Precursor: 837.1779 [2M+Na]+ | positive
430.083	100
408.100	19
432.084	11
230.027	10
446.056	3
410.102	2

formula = C21H17N3O4S
fragments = 430.083 C21H17N3NaO4S+
rdbe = 15
instrument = Bruker timsTOF Pro 2
collision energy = 40 eV
ccs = 270.5
